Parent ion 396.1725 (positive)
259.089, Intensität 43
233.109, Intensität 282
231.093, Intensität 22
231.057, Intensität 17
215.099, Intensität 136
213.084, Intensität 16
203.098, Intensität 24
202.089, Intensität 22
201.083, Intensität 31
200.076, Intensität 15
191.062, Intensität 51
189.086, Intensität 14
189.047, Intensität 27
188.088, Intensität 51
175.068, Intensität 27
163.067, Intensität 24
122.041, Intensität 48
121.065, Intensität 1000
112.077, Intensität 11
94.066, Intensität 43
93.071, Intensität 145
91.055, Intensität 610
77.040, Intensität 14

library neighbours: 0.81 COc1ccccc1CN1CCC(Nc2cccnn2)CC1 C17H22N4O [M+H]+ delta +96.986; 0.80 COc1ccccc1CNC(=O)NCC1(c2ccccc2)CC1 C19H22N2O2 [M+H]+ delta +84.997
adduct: [M+H]+
neutral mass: 395.1645
formula: C22H22FN3O3
fragments: 259.089 C14H12FN2O2+; 233.109 C13H14FN2O+; 215.099 C13H12FN2+; 201.083 C12H10FN2+; 191.062 C10H8FN2O+
smiles: COc1ccccc1CNC(=O)C1CCOC1c1cnn(-c2ccccc2F)c1
instrument: Bruker timsTOF Pro 2
collision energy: 40 eV
ccs: 199.1
